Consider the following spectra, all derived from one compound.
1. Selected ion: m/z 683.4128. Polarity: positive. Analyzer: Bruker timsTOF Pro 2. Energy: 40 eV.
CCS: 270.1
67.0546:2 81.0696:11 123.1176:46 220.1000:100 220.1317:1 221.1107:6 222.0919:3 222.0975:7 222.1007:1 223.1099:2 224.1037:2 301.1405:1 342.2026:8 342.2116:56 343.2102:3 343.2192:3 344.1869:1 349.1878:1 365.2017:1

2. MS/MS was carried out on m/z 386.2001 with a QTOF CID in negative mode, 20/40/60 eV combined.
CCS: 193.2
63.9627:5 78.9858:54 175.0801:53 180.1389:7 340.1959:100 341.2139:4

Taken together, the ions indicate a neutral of 341.2028 from 683.4128 as [2M+H]+; 341.2019 from 386.2001 as [M+HCOO]-.
{"formula": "C18H31NO3S", "fragments": "from the [M+HCOO]- precursor, 340.1959 C18H30NO3S-; 180.1389 C11H18NO-; 175.0801 C8H15O2S-; 78.9858 CH3O2S-; 63.9627 O2S-", "smiles": "C1C2CCC(C2)C1C(C)NC(=O)CS(=O)(=O)CC1CCCCC1"}
